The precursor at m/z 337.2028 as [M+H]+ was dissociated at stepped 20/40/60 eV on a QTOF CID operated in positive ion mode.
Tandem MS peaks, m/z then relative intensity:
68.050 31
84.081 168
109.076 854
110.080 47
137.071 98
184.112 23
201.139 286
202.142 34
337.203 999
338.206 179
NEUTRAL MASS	336.1950
PRECURSOR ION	C20H25N4O+
FRAGMENTS	201.139 C13H17N2+, 109.076 C6H9N2+, 84.081 C5H10N+
DIAGNOSTIC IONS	84.081 = tetrahydropyridinium (piperidine type)
FORMULA	C20H24N4O
SMILES	Cc1n[nH]c(C)c1CC(=O)N1CCC(c2c[nH]c3ccccc23)CC1
